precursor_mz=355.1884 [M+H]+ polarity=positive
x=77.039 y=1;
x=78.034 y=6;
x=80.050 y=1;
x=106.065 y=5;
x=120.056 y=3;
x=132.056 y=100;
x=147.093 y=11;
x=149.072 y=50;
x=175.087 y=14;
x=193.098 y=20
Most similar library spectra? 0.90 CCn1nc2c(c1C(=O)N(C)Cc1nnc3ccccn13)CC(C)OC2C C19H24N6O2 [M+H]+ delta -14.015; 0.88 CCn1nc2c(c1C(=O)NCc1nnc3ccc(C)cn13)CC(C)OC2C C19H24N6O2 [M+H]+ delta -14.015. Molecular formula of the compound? C18H22N6O2. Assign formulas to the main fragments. 193.098 C10H13N2O2+, 175.087 C10H11N2O+, 149.072 C8H9N2O+, 147.093 C9H11N2+, 132.056 C7H6N3+, 120.056 C6H6N3+, 106.065 C7H8N+, 78.034 C5H4N+. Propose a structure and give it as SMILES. c12nn(C)c(C(=O)N(C)Cc3nnc4ccccn34)c1CC(C)OC2C. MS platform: Bruker timsTOF Pro 2. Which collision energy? 40 eV. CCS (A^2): 191.0.
